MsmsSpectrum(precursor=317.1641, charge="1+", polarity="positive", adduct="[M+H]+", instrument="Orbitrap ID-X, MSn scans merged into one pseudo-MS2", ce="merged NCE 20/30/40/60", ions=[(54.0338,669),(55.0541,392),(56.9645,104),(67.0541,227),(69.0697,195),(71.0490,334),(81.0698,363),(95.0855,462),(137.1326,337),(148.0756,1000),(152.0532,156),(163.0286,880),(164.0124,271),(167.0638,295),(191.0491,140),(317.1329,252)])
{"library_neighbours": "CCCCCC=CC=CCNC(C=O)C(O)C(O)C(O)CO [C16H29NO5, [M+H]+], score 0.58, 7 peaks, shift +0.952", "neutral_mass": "316.1569", "formula": "C13H24N4O3S", "fragments": "163.0286 C3H7N4O2S+, 95.0855 C7H11+, 54.0338 C3H4N+", "smiles": "CCC(CC)C1CC(NS(=O)(=O)c2cn(C)nn2)CCO1"}
